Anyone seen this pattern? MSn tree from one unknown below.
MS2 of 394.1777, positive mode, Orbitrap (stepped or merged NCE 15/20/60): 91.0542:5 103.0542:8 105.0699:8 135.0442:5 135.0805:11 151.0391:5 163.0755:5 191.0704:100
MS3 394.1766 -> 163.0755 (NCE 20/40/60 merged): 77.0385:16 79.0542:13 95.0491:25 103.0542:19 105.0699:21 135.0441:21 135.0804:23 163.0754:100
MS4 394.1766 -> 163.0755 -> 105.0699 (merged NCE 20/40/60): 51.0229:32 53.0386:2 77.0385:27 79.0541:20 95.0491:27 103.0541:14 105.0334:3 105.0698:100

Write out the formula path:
C22H24N3O4+ -(C12H13N3O2)-> C10H11O2+ -(C2H2O2)-> C8H9+
adduct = [M+H]+
formula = C22H23N3O4
smiles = O=C(NC(C)c1nc(Cc2ccccc2)no1)c1ccc(OC)cc1OCC=C
